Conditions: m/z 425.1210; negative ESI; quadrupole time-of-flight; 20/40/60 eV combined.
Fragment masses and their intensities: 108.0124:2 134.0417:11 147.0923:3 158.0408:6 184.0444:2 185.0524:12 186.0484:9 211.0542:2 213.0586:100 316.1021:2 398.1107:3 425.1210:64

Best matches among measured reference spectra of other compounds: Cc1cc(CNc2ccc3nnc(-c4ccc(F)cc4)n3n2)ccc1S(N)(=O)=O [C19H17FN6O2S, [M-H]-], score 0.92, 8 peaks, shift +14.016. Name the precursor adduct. [M-H]-. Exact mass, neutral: 426.1274. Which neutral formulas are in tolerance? C22H22F4O2S (+1.4 ppm), C20H19FN6O2S (+2.0 ppm), C19H27ClN4OS2 (-7.5 ppm), C19H19ClN8O2 (-8.6 ppm); 244 CHNOPSFCl formulas within 10 ppm. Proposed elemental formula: C20H19FN6O2S. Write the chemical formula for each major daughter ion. 213.0586 C11H6FN4-. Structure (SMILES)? n12nc(NCc3ccc(S(=O)(=O)NCC)cc3)ccc1nnc2-c1cccc(F)c1.
